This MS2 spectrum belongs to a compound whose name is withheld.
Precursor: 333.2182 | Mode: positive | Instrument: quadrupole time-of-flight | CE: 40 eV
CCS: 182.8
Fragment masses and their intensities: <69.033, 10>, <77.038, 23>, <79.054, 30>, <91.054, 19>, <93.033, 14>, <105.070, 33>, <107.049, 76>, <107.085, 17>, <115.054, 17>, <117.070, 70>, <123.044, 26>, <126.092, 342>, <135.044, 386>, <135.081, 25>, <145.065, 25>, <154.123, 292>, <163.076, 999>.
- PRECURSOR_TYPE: [M+H]+
- Composition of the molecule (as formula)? C19H28N2O3
- In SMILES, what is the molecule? CCC(CCNCc1cccc2c1OCCCO2)N1CCCC1=O
